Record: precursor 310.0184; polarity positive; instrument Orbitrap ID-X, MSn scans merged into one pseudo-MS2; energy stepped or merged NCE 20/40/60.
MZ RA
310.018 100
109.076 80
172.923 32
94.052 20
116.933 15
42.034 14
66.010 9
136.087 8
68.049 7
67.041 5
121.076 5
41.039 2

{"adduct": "[M+H]+", "formula": "C12H12BrN3O2", "smiles": "Cn1cnc2c1CN(C(=O)c1ccc(Br)o1)CC2", "name": "5-(5-BROMOFURAN-2-CARBONYL)-3-METHYL-3H,4H,5H,6H,7H-IMIDAZO[4,5-C]PYRIDINE"}
